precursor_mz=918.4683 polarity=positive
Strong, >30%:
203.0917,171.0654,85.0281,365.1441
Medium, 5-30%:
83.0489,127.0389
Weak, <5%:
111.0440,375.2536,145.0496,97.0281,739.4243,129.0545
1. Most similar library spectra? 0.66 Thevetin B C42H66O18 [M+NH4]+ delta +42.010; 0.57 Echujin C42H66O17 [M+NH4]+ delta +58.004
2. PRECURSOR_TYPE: [M+NH4]+
3. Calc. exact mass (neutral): 900.4355
4. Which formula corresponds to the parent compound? C44H68O19
5. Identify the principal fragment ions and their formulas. 365.1441 C15H25O10+, 203.0917 C9H15O5+, 171.0654 C8H11O4+, 127.0389 C6H7O3+, 85.0281 C4H5O2+
6. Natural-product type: Terpenoids; Steroids
7. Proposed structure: COC1CC(OC2CCC3(C)C(CCC4C3CCC3(C)C(C5=CC(=O)OC5)C(OC(C)=O)CC43O)C2)OC(C)C1OC1OC(COC2OC(CO)C(O)C(O)C2O)C(O)C(O)C1O
8. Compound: challenge-055
9. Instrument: Orbitrap ID-X
10. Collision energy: stepped or merged NCE 15/20/60
